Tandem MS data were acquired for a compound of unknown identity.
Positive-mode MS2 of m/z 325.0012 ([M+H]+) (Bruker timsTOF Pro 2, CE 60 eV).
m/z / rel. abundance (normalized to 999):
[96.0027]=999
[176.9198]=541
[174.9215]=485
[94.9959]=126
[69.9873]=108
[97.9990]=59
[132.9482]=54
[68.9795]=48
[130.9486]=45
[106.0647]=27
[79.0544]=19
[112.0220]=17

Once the [M+H]+ adduct is accounted for, M = 325.0012 - 1.0073 = 323.9939 Da.
Allowing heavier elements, C13H13BrN2OS fits at +2.2 ppm (RDBE 8).
The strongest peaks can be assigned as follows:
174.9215 C5H4BrS+, loss of C8H10N2O
96.0027 C5H4S+, loss of C8H10BrN2O
94.9959 C5H3S+, loss of C8H11BrN2O
Candidate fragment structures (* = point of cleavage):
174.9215 *Cc1csc(Br)c1
96.0027 *Cc1csc(*)c1
94.9959 *Cc1csc(*)c1
Our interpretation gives 2-{[(5-bromothiophen-3-yl)methyl]amino}-2-phenylacetamide (C13H13BrN2OS): NC(=O)C(NCc1csc(Br)c1)c1ccccc1
